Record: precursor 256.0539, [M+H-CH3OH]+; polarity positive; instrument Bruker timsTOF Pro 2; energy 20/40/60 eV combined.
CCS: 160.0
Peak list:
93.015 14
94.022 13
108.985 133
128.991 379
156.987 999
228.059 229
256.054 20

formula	C13H15ClFNO3
name	methyl 3-[(2-chloro-3-fluorophenyl)formamido]-2,2-dimethylpropanoate
smiles	O=C(NCC(C)(C)C(=O)OC)c1cccc(F)c1Cl
